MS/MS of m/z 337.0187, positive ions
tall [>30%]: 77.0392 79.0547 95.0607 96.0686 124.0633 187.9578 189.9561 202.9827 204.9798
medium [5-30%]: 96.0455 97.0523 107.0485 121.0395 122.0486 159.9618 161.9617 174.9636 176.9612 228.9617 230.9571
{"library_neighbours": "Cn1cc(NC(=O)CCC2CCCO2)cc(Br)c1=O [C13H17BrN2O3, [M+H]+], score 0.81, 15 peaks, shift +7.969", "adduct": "[M+H]+", "formula": "C14H13BrN2O3", "fragments": "202.9827 C6H8BrN2O+, 187.9578 C5H5BrN2O+, 124.0633 C6H8N2O+, 121.0395 C6H5N2O+, 96.0686 C5H8N2+, 95.0607 C5H7N2+, 79.0547 C6H7+, 77.0392 C6H5+", "groups": "amide, pyridine, furan, aryl bromide", "smiles": "Cn1cc(NC(=O)C2CC2c2ccco2)cc(Br)c1=O", "instrument": "Bruker timsTOF Pro 2", "collision_energy": "60 eV", "ccs": "174.0"}
